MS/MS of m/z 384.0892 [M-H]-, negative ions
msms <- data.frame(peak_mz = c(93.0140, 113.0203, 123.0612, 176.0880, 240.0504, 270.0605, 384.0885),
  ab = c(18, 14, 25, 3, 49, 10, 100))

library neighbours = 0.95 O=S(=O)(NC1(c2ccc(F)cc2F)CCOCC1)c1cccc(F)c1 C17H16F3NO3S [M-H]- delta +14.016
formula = C18H18F3NO3S
fragments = 270.0605 C12H13FNO3S-, 240.0504 C11H11FNO2S-, 113.0203 C6H3F2-, 93.0140 C6H2F-
smiles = Cc1ccc(S(=O)(=O)NC2(c3ccc(F)cc3F)CCOCC2)cc1F
name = N-[4-(2,4-difluorophenyl)oxan-4-yl]-3-fluoro-4-methylbenzene-1-sulfonamide
instrument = Bruker timsTOF Pro 2
collision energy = 20/40/60 eV combined
ccs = 177.3
